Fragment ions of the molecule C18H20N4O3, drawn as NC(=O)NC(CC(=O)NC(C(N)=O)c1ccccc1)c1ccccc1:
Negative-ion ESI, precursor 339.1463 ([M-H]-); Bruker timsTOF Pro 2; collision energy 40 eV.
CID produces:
# Major [above 30% of base peak]
148.0770
# Moderate [5-30%]
103.0562 104.0507 131.0497 236.1118
# Minor [below 5%]
132.0445 133.0482
Collision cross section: 182.5
